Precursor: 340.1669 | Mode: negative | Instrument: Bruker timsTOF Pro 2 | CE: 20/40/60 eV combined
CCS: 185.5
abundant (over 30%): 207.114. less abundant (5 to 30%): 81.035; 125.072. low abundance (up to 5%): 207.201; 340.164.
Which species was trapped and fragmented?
[M-H]-
Formula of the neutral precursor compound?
C19H23N3O3
What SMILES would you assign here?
Cc1ccc(NC(=O)N2CCC(NC(=O)c3ccc(C)o3)CC2)cc1
